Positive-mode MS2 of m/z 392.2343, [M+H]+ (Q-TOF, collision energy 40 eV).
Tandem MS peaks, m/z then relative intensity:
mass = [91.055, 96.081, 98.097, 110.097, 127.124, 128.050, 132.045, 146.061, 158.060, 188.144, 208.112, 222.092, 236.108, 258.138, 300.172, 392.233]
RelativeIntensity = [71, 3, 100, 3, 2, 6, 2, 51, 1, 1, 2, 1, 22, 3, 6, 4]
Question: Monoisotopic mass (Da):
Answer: 391.2260
Question: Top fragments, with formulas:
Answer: 146.061 C9H8NO+; 98.097 C6H12N+; 91.055 C7H7+
Question: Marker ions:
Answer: 91.055 = benzyl/tropylium
Question: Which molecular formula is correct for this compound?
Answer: C24H29N3O2
Question: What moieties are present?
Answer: amide; lactam; tertiary amine; benzene ring; piperidine
Question: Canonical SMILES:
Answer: c1cccc2c1NC(=O)C2CC(=O)N1CCC(CN(C)Cc2ccccc2)CC1
